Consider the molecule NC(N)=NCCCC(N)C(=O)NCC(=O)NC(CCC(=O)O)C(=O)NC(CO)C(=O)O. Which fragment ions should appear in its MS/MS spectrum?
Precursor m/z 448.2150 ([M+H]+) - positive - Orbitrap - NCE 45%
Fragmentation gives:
70.065:100[C4H8N+] 169.109:49[C7H13N4O+] 112.087:32[C5H10N3+] 197.103:23[C8H13N4O2+] 154.098:20[C7H12N3O+] 60.056:19[CH6N3+] 155.082:11[C7H11N2O2+] 115.087:9[C5H11N2O+]
